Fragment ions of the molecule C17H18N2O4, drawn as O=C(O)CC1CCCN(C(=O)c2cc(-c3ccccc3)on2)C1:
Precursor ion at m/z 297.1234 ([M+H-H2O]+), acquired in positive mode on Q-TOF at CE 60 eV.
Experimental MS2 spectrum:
#1 77.0386 <87> C6H5+
#2 79.0535 <9> C6H7+
#3 89.0384 <47> C7H5+
#4 91.0545 <5> C7H7+
#5 96.0808 <24> C6H10N+
#6 105.0338 <100> C7H5O+
#7 114.0462 <12>
#8 116.0497 <59> C8H6N+
#9 127.0410 <8> C6H7O3+
#10 172.0401 <23> C10H6NO2+
Ion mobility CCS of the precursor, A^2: 164.4
